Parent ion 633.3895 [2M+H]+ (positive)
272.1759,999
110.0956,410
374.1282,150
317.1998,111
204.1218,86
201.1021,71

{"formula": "C17H24N4O2", "fragments": "272.1759 C16H22N3O+; 201.1021 C12H13N2O+; 110.0956 C7H12N+", "smiles": "Cc1ccncc1C(=O)N1CCC(N2CCCC2C(N)=O)CC1", "instrument": "Bruker timsTOF Pro 2", "collision_energy": "60 eV", "ccs": "238.0"}
